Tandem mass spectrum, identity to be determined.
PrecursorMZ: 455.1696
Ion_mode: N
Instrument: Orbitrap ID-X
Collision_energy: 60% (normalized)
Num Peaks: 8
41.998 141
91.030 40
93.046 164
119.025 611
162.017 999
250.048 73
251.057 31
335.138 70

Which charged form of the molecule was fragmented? [M-H]-. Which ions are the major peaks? 335.138 C18H18F3N2O-, 250.048 C13H7F3NO-, 162.017 C6H3F3NO-, 119.025 C6H3N2O-, 93.046 C5H5N2-, 91.030 C5H3N2-, 41.998 CNO-. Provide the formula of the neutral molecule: C24H23F3N4O2. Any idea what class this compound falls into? Organoheterocyclic compounds > Piperidines > Benzylpiperidines. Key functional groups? urea; benzene ring; pyridine; piperidine; trifluoromethyl. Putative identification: 1-Piperidinecarboxamide, N-3-pyridinyl-4-[3-[5-(trifluoromethyl)-2-pyridinyl]oxy]phenyl]methyl]-. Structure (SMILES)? O=C(Nc1cccnc1)N1CCC(Cc2cccc(Oc3ccc(C(F)(F)F)cn3)c2)CC1.
